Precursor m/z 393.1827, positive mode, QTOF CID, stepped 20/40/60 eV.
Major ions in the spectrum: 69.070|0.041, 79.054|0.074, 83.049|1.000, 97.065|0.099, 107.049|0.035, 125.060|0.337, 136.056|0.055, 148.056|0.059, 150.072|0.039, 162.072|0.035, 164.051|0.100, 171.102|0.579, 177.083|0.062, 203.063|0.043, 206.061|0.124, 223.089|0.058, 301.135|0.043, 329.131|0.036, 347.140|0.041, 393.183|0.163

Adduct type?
[M+H]+
Monoisotopic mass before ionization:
392.1748
Fragment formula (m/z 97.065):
C6H9O+
Precursor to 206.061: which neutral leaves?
C9H17NO3
Neutral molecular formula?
C20H25FN2O5
Hydrogen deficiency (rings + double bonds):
9
SMILES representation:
CCOC1COCCC1CC(=O)NC(Cc1c[nH]c2cc(F)ccc12)C(=O)O
